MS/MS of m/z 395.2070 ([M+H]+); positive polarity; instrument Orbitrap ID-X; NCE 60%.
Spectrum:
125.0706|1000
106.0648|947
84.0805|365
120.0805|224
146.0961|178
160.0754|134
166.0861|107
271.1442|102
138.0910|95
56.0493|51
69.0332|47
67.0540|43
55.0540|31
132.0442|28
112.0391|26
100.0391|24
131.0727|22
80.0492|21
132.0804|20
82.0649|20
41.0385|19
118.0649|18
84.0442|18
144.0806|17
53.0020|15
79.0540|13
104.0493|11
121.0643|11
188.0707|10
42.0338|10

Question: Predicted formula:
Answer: C22H26N4O3
Question: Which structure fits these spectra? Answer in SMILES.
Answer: CCc1cnc(OC2CCN(C(=O)C3CC(=O)N(c4ccccc4)C3)CC2)nc1
